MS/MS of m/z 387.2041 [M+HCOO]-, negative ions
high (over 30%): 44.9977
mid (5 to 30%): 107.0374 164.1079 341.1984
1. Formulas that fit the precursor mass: C11H28ClFN8O (+0.1 ppm), C10H28FN8O2P (+0.6 ppm), C19H26N4O2 (+0.9 ppm), C15H31FO7 (+1.5 ppm), C17H31N2O3P (-3.9 ppm); 18 CHNOPSFCl formulas within 5 ppm
2. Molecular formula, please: C19H26N4O2
3. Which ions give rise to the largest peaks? 341.1984 C19H25N4O2-, 164.1079 C10H14NO-
4. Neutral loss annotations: CH2O2 (formic acid from the adduct) to 341.1984
5. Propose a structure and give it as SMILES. c1(OCCCC)ccc(NC(=O)NCc2cnn3c2CCCC3)cc1
6. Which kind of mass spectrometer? Orbitrap ID-X, MSn scans merged into one pseudo-MS2
7. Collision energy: NCE 15/20/40/60 merged
